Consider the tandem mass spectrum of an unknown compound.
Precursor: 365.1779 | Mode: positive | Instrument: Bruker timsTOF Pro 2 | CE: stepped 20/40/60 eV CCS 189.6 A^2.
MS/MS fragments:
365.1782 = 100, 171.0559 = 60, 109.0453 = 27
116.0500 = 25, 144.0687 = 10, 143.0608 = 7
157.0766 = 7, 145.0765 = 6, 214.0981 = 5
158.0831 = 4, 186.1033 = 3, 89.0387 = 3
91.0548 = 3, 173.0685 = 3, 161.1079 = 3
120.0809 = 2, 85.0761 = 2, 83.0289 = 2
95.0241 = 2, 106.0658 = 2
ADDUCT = [M+H]+
FORMULA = C21H21FN4O
SMILES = O=C(c1cncn1-c1ccccc1)N1CCN(Cc2ccccc2F)CC1
NAME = 1-[(2-fluorophenyl)methyl]-4-(1-phenyl-1H-imidazole-5-carbonyl)piperazine
